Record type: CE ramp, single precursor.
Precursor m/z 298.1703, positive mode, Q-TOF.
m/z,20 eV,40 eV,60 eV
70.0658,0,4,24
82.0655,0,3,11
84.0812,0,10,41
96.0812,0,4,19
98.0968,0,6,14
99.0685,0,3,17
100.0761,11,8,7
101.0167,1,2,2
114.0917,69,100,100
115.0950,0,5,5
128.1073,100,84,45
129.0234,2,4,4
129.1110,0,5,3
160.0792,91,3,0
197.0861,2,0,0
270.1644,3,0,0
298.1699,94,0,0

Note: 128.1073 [C7H14NO+] is the top peak at low CE, replaced by 114.0917 [C6H12NO+] once the energy is high.
{"adduct": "[M+H]+", "fragments": "160.0792 C7H14NOS+, 128.1073 C7H14NO+, 114.0917 C6H12NO+, 100.0761 C5H10NO+, 98.0968 C6H12N+, 96.0812 C6H10N+, 84.0812 C5H10N+, 82.0655 C5H8N+", "formula": "C13H23N5OS", "smiles": "CC1CN(CCSc2nnnn2C2CCCC2)CCO1"}
